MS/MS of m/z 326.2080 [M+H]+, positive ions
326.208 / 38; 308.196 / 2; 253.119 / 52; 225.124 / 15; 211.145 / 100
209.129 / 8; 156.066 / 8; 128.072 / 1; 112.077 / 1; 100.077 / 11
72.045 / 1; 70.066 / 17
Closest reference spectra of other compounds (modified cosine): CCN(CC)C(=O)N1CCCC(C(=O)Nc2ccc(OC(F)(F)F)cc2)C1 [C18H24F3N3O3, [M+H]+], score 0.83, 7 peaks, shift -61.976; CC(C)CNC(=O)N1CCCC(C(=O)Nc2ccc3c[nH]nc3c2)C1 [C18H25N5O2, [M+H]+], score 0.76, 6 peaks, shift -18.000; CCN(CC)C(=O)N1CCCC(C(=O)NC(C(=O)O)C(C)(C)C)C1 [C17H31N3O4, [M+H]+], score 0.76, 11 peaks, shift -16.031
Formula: C16H27N3O4
Annotated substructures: carboxylic acid; amide; urea; piperidine
Candidate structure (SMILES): O=C(N(CC)CC)N1CCCC(C(=O)N(CC(=O)O)C2CC2)C1
Which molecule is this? 2-{N-cyclopropyl-1-[1-(diethylcarbamoyl)piperidin-3-yl]formamido}acetic acid
Instrument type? Bruker timsTOF Pro 2
Energy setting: 20 eV
Collision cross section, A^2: 175.2
